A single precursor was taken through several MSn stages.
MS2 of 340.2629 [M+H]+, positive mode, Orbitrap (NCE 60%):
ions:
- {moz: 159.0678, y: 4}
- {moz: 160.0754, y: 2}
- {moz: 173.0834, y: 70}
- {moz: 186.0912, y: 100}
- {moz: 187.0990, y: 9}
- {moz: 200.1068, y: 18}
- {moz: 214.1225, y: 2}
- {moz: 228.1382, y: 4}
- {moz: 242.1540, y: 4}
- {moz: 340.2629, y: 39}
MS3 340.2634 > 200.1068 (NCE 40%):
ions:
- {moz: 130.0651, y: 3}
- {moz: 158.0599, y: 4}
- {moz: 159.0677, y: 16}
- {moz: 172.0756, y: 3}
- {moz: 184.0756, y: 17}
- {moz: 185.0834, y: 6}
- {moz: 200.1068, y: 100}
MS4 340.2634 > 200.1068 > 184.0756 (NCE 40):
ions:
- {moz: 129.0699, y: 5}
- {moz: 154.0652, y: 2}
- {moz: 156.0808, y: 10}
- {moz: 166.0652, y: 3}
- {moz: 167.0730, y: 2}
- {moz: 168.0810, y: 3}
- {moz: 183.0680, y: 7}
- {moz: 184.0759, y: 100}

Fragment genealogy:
C23H34NO+ -(C10H20)-> C13H14NO+ -(CH4)-> C12H10NO+
Formula: C23H33NO
What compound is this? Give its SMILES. CCCCC=CCCCCCCCc1cc(=O)c2ccccc2n1C
Proper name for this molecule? Evocarpine
